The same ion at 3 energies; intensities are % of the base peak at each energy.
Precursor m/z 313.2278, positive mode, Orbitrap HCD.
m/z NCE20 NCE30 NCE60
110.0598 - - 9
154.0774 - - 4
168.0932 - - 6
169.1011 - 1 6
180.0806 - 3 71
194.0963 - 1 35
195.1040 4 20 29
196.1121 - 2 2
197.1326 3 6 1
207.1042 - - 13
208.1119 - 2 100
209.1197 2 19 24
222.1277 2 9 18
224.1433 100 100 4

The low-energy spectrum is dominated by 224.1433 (C16H18N+), the high-energy spectrum by 208.1119 (C15H14N+).
Which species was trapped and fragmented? [M+H]+. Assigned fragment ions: 224.1433 C16H18N+, 222.1277 C16H16N+, 209.1197 C15H15N+, 208.1119 C15H14N+, 207.1042 C15H13N+, 195.1040 C14H13N+, 194.0963 C14H12N+, 180.0806 C13H10N+. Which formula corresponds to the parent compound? C20H28N2O. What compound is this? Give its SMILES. CCc1cccc(CC)c1C(OCCN(C)C)c1ccncc1.
